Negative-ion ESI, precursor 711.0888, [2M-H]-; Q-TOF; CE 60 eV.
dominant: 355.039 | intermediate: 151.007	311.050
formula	C14H13FN2O6S
